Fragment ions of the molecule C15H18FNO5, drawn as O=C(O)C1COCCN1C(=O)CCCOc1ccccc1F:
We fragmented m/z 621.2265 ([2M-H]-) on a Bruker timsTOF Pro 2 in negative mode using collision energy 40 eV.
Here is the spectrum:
111.025 (0.81)
130.051 (0.14)
197.062 (0.02)
310.109 (1.00)
